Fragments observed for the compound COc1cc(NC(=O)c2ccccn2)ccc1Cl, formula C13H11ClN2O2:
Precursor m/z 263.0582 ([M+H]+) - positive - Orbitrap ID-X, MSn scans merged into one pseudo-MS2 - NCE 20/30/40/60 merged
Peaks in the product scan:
dominant (> 30 %): m/z 51.0229 / 78.0338 [C5H4N+] / 96.0443 / 124.0392 / 245.0479 [C13H10ClN2O+]
intermediate (5–30 %): m/z 77.0385 [C6H5+] / 95.0490 / 106.0287 [C6H4NO+] / 125.9866 [C6H3ClO+] / 129.0101 [C6H6ClO+] / 159.0207 / 263.0588 [C13H12ClN2O2+]
